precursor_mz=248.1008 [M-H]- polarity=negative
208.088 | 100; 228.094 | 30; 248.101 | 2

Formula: C13H13F2N3
Fragments: 228.094 C13H11FN3-, 208.088 C13H10N3-
Groups: benzene ring, pyrimidine
Smiles: C1(Nc2ncnc3ccc(C)cc23)CC(F)(F)C1
Name: N-(3,3-difluorocyclobutyl)-6-methylquinazolin-4-amine
Instrument: Bruker timsTOF Pro 2
Collision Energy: 20 eV
Ccs: 155.3
